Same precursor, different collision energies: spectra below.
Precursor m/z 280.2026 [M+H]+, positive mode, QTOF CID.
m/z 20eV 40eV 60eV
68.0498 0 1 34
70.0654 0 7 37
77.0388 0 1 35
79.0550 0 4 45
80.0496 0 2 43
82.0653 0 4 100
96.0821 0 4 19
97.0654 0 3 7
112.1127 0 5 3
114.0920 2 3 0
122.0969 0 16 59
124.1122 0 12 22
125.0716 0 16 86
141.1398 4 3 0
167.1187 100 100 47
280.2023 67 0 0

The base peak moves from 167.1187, C9H15N2O+, at the lowest energy to 82.0653, C5H8N+, at the highest.
Question: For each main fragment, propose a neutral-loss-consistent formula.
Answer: 167.1187 C9H15N2O+; 125.0716 C6H9N2O+; 124.1122 C8H14N+; 122.0969 C8H12N+; 96.0821 C6H10N+; 82.0653 C5H8N+; 80.0496 C5H6N+; 79.0550 C6H7+
Question: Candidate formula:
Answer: C15H25N3O2
Question: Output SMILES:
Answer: O=C(NCC1CCN(C2CC2)C1)NC1CC2CCC1O2
